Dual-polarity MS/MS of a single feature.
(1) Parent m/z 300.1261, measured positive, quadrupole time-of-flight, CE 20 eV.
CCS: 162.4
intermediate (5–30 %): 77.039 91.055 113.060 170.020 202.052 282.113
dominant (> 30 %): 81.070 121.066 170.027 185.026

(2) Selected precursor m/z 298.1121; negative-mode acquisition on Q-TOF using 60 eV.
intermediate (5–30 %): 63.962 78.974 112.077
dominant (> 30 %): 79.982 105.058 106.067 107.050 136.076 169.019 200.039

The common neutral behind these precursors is 299.1188 from 300.1261 as [M+H]+; 299.1194 from 298.1121 as [M-H]-.
1. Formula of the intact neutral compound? C14H21NO4S
2. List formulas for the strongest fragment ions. from the [M-H]- precursor, 200.039 C8H10NO3S-; 169.019 C7H7NO2S-; 107.050 C7H7O-; 79.982 H2NO2S-; 63.962 O2S-
3. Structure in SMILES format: COCc1cccc(S(=O)(=O)NC2CCC(CO)C2)c1
